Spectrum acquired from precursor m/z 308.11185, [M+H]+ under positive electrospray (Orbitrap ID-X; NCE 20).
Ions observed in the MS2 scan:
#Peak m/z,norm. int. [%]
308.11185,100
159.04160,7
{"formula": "C14H12F3N5", "groups": "benzene ring, pyrazole, pyrimidine, aryl fluoride", "smiles": "c1(F)c(F)ccc(CCNc2ncnc3c2cnn3C)c1F"}
